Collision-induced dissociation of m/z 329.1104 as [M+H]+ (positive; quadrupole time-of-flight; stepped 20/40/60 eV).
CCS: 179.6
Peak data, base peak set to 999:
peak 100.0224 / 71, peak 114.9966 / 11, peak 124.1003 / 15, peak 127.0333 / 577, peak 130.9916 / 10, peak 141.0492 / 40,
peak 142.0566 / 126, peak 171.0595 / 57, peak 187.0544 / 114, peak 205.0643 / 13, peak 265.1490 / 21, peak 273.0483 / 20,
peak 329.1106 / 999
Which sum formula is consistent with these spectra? C13H20N4O2S2. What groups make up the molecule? aniline nitrogen; sulfonamide; imidazole; thiazole. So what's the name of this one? 1-(2-methylpropyl)-N-[5-(propan-2-yl)-1,3-thiazol-2-yl]-1H-imidazole-4-sulfonamide. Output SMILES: O=S(=O)(Nc1ncc(C(C)C)s1)c1cn(CC(C)C)cn1.
